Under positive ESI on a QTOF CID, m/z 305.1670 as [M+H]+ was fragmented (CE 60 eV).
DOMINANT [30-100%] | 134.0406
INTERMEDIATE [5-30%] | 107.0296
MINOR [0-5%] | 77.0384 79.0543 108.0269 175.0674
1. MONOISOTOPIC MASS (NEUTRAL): 304.1587
2. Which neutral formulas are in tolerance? C15H26FO3P (-2.1 ppm), C7H22F2N8OS (-2.7 ppm), C17H21FN2O2 (+3.3 ppm), C14H25FN2O2S (-7.7 ppm); 27 CHNOPSFCl formulas within 10 ppm
3. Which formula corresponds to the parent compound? C17H21FN2O2
4. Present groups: alcohol; tertiary amine; nitrile; benzene ring; pyrrolidine; aryl fluoride
5. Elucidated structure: N#Cc1cc(F)ccc1CN1CCCC1C1COCCC1O
